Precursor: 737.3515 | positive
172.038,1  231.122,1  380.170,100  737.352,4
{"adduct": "[2M+Na]+", "formula": "C18H23N5O3", "fragments": "380.170 C18H23N5NaO3+", "groups": "amide; methoxy; pyridine; pyrrolidine", "smiles": "COC1CC(c2nc(C3CC3)n[nH]2)N(C(=O)Cn2cccc(C)c2=O)C1", "instrument": "Bruker timsTOF Pro 2", "collision_energy": "stepped 20/40/60 eV", "ccs": "257.6"}
